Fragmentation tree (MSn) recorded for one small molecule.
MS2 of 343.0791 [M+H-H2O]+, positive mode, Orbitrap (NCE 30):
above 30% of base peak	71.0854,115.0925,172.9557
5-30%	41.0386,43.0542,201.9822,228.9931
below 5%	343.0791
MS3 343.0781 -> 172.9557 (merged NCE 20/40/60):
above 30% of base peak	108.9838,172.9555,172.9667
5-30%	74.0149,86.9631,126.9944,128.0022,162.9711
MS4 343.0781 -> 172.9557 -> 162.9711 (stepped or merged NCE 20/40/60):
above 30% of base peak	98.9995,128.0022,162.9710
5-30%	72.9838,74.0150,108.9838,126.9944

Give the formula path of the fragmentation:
C14H18BCl2N2O3+ -(C7H15BN2O2)-> C7H3Cl2O+
Question: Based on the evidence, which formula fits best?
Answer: C14H19BCl2N2O4
Question: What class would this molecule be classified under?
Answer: Benzoic acids and derivatives
Question: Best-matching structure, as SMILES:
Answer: CC(C)CC(NC(=O)CNC(=O)c1cc(Cl)ccc1Cl)B(O)O
Question: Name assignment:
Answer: Ixazomib
